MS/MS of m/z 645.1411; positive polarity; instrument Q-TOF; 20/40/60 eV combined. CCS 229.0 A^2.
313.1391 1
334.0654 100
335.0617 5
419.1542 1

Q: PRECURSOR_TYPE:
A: [2M+Na]+
Q: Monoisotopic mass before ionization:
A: 311.0762
Q: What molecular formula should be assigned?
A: C13H17N3O2S2
